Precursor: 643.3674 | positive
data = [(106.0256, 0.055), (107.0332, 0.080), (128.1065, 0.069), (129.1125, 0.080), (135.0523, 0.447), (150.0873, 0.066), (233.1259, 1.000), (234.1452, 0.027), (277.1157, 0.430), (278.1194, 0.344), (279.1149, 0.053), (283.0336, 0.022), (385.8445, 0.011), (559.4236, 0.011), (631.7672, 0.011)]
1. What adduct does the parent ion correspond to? [2M+Na]+
2. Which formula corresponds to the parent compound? C16H26N2O4
3. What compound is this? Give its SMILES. CCC(CC)(C(=O)NCc1cc(C)on1)C(=O)OC(C)(C)C
4. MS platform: Bruker timsTOF Pro 2
5. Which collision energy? 60 eV
6. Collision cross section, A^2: 260.4
